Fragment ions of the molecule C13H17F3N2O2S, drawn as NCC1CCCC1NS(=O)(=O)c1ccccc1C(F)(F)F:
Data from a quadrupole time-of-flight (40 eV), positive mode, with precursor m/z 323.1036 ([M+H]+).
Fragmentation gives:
M/Z | Intensity | assignment
77.039 | 46 | C6H5+
79.054 | 257 | C6H7+
81.070 | 758 | C6H9+
96.081 | 67 | C6H10N+
98.097 | 227 | C6H12N+
102.034 | 115 | 
130.041 | 52 | 
145.026 | 999 | C7H4F3+
165.996 | 165 | C7H4NO2S+
170.992 | 113 | C7H4FO2S+
186.003 | 232 | C7H5FNO2S+
206.009 | 20 | C7H6F2NO2S+
208.989 | 428 | C7H4F3O2S+
218.009 | 155 | C8H6F2NO2S+
238.015 | 23 | C8H7F3NO2S+
244.025 | 93 | C10H8F2NO2S+
